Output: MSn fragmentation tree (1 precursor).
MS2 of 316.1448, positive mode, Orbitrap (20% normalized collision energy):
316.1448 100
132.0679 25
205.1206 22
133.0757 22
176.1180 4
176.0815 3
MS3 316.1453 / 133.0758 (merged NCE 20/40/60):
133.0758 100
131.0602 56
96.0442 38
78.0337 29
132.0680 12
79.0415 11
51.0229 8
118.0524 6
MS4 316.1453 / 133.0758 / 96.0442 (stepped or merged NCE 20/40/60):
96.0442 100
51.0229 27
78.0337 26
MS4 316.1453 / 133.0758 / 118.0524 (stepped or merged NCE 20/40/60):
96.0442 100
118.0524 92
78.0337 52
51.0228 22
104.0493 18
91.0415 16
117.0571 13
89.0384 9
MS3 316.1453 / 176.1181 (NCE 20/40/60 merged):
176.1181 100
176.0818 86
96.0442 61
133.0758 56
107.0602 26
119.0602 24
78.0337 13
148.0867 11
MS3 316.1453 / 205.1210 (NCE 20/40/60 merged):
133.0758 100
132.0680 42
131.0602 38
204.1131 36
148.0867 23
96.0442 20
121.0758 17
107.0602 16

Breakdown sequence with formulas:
C17H19FN3O2+, minus C9H10FNO2 gives C8H9N2+, minus CH3 gives C7H6N2+
C17H19FN3O2+, minus C7H5FO2 gives C10H14N3+
C17H19FN3O2+, minus C6H4FO gives C11H15N3O+
1. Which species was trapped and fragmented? [M+H]+
2. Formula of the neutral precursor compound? C17H18FN3O2
3. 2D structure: CC(Oc1ccccc1F)C(=O)NC1CN(c2ccccn2)C1
